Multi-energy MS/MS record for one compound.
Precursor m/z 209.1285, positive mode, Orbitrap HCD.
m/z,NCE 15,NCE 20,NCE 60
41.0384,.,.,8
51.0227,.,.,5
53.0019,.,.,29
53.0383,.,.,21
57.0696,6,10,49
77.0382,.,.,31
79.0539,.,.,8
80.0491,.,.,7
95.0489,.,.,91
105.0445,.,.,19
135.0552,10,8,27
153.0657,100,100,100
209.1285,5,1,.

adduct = [M+H]+
fragments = 153.0657 C7H9N2O2+; 135.0552 C7H7N2O+; 105.0445 C6H5N2+; 57.0696 C4H9+
formula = C11H16N2O2
smiles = CC(C)(C)n1nc(C(=O)O)cc1C1CC1
